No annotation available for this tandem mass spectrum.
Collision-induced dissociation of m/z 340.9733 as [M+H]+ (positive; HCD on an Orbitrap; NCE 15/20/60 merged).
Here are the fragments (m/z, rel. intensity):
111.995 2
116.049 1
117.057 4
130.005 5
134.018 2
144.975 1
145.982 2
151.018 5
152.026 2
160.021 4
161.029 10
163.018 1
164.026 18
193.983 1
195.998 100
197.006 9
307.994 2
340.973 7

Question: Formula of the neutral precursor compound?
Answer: C14H10Cl2N2S2
Question: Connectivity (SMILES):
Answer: Clc1ccc(SCC#CCSc2ccc(Cl)cn2)nc1
